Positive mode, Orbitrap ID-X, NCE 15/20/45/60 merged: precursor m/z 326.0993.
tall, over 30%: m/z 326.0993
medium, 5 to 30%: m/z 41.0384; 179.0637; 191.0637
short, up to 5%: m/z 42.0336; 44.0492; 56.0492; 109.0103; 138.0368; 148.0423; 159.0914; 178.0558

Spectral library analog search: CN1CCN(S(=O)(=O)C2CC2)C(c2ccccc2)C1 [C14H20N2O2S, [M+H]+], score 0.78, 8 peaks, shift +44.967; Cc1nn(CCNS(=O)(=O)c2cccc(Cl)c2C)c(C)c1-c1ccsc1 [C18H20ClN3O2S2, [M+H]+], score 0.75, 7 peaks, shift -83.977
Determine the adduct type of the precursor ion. [M+H]+
MolecularFormula: C14H19N3O2S2
Fragment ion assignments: 191.0637 C10H11N2S+; 179.0637 C9H11N2S+; 41.0384 C3H5+
Loss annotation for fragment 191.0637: C4H9NO2S
Structure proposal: Cc1nn(CCNS(=O)(=O)C2CC2)c(C)c1-c1cccs1
